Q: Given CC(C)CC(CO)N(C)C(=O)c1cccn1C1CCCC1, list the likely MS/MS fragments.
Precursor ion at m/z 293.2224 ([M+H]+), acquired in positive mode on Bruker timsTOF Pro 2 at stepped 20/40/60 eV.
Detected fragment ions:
strong (>30%): 94.0293 162.0920
medium (5-30%): 114.1283 132.1390 293.2234
weak (<5%): 83.0859 136.1127
